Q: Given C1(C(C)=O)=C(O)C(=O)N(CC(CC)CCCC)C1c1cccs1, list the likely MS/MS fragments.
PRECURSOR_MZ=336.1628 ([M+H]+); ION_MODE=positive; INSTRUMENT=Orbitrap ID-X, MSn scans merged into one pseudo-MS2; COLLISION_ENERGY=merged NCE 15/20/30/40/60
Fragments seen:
strong (>30%): 65.038 109.010 137.005 179.016
medium (5-30%): 43.018 224.164 252.159 294.152
